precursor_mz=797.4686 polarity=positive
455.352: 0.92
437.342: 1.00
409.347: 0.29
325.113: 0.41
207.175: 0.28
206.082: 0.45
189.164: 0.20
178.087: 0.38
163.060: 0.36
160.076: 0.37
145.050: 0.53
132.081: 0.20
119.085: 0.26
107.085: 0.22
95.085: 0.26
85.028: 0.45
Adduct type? [M+H]+
MolecularFormula: C42H68O14
Major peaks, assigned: 455.352 C30H47O3+, 437.342 C30H45O2+, 409.347 C29H45O+, 325.113 C12H21O10+, 207.175 C14H23O+, 163.060 C6H11O5+, 145.050 C6H9O4+, 85.028 C4H5O2+
Which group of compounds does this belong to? Lipids and lipid-like molecules > Prenol lipids > Terpene glycosides
Classify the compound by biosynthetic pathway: Terpenoids / Triterpenoids / Oleanane triterpenoids
Proposed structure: CC1(C)CCC2(C(=O)O)CCC3(C)C(=CCC4C5(C)CCC(OC6OC(CO)C(O)C(O)C6OC6OC(CO)C(O)C(O)C6O)C(C)(CO)C5CCC43C)C2C1
Chemical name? (3beta,5xi,9xi)-3-{[2-O-(beta-D-Glucopyranosyl)-beta-D-glucopyranosyl]oxy}-23-hydroxyolean-12-en-28-oic acid
Dominant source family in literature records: Araliaceae
MS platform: Orbitrap ID-X
Collision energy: stepped or merged NCE 15/20/60
